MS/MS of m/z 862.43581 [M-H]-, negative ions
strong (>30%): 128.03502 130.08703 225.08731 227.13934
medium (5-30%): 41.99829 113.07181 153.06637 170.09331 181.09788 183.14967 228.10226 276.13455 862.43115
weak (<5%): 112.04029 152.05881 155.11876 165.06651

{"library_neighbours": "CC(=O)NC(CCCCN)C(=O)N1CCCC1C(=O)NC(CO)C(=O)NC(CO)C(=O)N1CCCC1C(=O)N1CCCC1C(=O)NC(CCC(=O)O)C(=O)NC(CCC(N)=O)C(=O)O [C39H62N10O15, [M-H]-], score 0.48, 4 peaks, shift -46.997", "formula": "C44H61N7O11", "class": "Amino acids, peptides, and analogues", "smiles": "CC(C)C(NC(=O)C(Cc1ccccc1)NC(=O)C1CCCN1C(=O)C(N)Cc1ccc(O)cc1)C(=O)NC(CCC(=O)O)C(=O)N1CCCC1C(=O)NC(C(=O)O)C(C)CC", "name": "H-Tyr-Pro-Phe-Val-Glu-Pro-Ile-OH", "instrument": "Orbitrap ID-X, MSn scans merged into one pseudo-MS2", "collision_energy": "stepped or merged NCE 20/40/45/60"}
